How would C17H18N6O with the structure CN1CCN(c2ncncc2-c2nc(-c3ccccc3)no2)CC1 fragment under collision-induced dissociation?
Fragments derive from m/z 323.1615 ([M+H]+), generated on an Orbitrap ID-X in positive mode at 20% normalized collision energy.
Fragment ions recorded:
58.0651	3
70.0650	15
86.0599	2
146.0712	4
148.0504	5
162.0662	3
166.0610	34
177.1135	7
205.1084	29
266.1037	18
323.1613	100
